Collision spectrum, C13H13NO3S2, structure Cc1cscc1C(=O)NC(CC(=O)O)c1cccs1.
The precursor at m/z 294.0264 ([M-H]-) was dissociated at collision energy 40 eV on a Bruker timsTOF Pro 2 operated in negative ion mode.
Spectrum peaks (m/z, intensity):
82.995 | 12 C4H3S- / 97.012 | 98 C5H5S- / 109.012 | 17 C6H5S- / 140.018 | 100 C6H6NOS- / 234.006 | 5 C11H8NOS2-
CCS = 168.7
